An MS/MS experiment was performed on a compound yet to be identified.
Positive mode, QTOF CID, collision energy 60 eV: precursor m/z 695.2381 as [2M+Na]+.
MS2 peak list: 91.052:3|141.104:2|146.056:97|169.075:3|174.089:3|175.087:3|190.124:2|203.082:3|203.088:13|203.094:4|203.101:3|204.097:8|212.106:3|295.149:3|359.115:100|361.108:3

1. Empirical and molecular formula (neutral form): C15H20N4O3S
2. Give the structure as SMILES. COC1CC(c2nncn2C)N(S(=O)(=O)Cc2ccccc2)C1
3. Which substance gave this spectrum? 3-[(2S,4R)-4-methoxy-1-phenylmethanesulfonylpyrrolidin-2-yl]-4-methyl-4H-1,2,4-triazole
